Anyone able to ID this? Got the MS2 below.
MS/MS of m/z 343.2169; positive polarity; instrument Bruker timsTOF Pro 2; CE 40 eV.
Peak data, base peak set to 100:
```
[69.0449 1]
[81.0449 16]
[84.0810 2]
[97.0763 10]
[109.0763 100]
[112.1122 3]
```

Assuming [M+H]+, what neutral mass results? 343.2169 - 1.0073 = 342.2096 Da.
formula_candidates=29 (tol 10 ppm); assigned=C16H30N4O2S; error=+2.0 ppm; rdbe=4
Going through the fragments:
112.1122 C7H14N+, loss of C9H17N3O2S
109.0763 C6H9N2+, loss of C10H22N2O2S
97.0763 C5H9N2+, loss of C11H22N2O2S
81.0449 C4H5N2+, loss of C12H26N2O2S
Assign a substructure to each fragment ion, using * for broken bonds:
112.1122 *C1CCN(*)CC1CC
109.0763 *Cc1nccn1CC
97.0763 *c1nccn1CC
Conclusion: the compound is S(=O)(=O)(C(C)C)N1CCC(NCc2nccn2CC)C(CC)C1, formula C16H30N4O2S.
